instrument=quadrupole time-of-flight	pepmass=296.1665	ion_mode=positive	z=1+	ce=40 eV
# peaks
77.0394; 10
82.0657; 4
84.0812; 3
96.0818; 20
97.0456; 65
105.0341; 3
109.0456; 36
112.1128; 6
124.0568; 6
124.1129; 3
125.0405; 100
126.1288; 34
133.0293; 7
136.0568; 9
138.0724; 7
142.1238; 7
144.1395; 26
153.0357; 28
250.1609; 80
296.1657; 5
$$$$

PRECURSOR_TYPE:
[M+H]+
Which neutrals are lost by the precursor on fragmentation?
CH2O2 (formic acid (or H2O + CO)) to 250.1609
Composition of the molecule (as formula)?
C16H22FNO3
Q: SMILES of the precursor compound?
CCCC1(CO)CCN(C(C(=O)O)c2ccccc2F)C1
What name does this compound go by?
2-(2-fluorophenyl)-2-[3-(hydroxymethyl)-3-propylpyrrolidin-1-yl]acetic acid
